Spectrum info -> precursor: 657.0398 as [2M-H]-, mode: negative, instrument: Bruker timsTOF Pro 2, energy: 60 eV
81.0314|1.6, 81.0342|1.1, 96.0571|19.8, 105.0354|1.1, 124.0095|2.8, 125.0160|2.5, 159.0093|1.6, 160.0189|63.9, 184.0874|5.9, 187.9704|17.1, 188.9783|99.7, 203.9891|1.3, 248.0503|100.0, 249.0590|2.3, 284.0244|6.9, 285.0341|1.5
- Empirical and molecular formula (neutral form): C12H12ClN3O4S
- Structural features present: carboxylic acid, sulfonamide, benzene ring, pyrazole, aryl chloride
- Propose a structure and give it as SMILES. Cc1c(Cl)cc(S(=O)(=O)Nc2ccn(C)n2)cc1C(=O)O
